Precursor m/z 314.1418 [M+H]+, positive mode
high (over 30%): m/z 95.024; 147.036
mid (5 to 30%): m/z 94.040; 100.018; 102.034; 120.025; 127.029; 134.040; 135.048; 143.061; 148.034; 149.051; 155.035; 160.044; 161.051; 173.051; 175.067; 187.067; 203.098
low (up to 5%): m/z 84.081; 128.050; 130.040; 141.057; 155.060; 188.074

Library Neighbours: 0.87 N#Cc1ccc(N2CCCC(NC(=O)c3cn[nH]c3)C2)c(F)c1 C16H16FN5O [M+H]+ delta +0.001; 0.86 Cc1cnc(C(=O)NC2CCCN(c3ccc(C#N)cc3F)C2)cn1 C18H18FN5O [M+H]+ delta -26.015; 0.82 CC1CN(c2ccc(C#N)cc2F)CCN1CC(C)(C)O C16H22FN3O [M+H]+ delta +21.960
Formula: C16H16FN5O
Fragments: 161.051 C9H6FN2+; 149.051 C8H6FN2+; 147.036 C8H4FN2+; 120.025 C7H3FN+; 95.024 C4H3N2O+
Groups: amide, aniline nitrogen, nitrile, benzene ring, piperidine, pyrazole, aryl fluoride
Smiles: N#Cc1ccc(N2CCCC(NC(=O)c3cc[nH]n3)C2)c(F)c1
Instrument: Bruker timsTOF Pro 2
Collision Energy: 60 eV
Ccs: 174.1
